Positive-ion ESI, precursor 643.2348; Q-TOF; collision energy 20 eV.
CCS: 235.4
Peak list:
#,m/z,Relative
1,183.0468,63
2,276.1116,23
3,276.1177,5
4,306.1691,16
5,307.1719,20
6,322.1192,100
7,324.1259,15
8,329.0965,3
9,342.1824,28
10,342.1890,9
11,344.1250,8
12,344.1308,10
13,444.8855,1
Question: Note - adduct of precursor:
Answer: [2M+H]+
Question: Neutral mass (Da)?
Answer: 321.1125
Question: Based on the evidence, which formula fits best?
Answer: C15H16FN3O4
